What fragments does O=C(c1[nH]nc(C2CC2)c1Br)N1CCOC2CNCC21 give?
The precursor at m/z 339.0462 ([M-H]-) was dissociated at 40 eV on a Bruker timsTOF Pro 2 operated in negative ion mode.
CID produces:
- 78.9184, 66 Br-
- 117.9289, 15
- 127.0526, 5 C5H7N2O2-
- 143.9449, 24
- 184.9716, 100 C6H6BrN2-
- 339.0469, 10 C13H16BrN4O2-
